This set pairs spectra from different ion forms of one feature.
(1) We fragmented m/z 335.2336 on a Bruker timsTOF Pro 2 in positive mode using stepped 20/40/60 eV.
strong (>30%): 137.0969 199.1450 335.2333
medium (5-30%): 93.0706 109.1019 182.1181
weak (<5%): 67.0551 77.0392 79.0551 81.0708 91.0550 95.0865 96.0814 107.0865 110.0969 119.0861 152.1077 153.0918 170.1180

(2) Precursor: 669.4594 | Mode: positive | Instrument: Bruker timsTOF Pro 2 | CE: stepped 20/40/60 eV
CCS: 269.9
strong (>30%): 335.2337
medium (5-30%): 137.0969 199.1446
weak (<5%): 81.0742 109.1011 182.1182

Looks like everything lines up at 334.2263 from 335.2336 as [M+H]+; 334.2261 from 669.4594 as [2M+H]+ neutral.
Formula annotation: C19H30N2O3. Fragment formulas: from the [2M+H]+ precursor, 335.2337 C19H31N2O3+, 199.1446 C10H19N2O2+, 137.0969 C9H13O+. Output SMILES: C1COC(C2CCN(C(=O)C=C3CCC(C)CC3)CC2)C1C(N)=O.
